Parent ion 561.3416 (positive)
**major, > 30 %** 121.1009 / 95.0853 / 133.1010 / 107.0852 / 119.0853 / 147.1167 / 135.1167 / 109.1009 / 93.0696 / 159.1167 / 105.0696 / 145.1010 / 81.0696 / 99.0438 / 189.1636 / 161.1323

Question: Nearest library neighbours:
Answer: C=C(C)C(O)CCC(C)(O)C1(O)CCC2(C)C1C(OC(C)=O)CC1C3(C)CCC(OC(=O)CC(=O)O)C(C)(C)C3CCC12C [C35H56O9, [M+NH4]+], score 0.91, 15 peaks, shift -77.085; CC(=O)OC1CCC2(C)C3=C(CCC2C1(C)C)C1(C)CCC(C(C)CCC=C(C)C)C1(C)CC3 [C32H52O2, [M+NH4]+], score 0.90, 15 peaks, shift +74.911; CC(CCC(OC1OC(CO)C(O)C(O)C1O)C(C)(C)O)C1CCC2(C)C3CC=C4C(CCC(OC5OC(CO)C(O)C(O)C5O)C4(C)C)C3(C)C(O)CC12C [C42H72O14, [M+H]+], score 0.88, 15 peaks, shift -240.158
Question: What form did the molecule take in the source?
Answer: [M+H]+
Question: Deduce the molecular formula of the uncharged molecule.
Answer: C32H48O8
Question: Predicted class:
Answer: Lipids and lipid-like molecules > Prenol lipids > Triterpenoids
Question: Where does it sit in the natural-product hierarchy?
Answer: Terpenoids; Triterpenoids
Question: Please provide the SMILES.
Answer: CC(=O)OC1CC2C3(C)CCC(OC(=O)CC(=O)O)C(C)(C)C3CCC2(C)C2(C)CCC(C3(C)CCC(=O)O3)C12
Question: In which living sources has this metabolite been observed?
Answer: Betula pendula
Question: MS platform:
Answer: Orbitrap ID-X
Question: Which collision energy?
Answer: NCE 60
